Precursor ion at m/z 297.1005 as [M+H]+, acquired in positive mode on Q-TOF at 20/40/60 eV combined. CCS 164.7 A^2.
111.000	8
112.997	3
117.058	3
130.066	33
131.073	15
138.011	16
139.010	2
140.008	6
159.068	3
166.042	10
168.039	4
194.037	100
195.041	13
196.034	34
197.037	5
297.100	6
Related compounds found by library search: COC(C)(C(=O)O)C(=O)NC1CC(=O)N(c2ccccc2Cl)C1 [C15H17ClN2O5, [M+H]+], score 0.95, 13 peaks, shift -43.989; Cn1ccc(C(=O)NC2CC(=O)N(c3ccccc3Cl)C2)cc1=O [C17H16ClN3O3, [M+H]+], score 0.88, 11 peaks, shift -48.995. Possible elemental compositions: C14H17ClN2O3 (+1.5 ppm), C12H22ClO4P (-4.1 ppm), C13H14F2N4S (+8.4 ppm); 41 CHNOPSFCl formulas within 10 ppm. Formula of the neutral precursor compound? C14H17ClN2O3. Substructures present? amide, lactam, alcohol, benzene ring, aryl chloride. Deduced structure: CC(C)(O)C(=O)NC1CC(=O)N(c2ccccc2Cl)C1.
